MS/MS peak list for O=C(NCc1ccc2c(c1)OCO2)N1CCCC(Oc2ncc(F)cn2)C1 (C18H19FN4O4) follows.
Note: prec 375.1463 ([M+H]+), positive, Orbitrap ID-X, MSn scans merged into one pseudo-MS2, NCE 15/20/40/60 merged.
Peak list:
[42.034,54] <C2H4N+>,[51.023,501] <C4H3+>,[55.054,65] <C4H7+>,[56.049,192] <C3H6N+>,[67.054,56] <C5H7+>,[77.038,354] <C6H5+>,[79.054,101] <C6H7+>,[84.081,911] <C5H10N+>,[95.049,122] <C6H7O+>,[105.033,110] <C7H5O+>,[105.045,50] <C6H5N2+>,[110.060,50] <C6H8NO+>,[127.086,660] <C6H11N2O+>,[135.044,1000] <C8H7O2+>,[261.124,475] <C14H17N2O3+>.
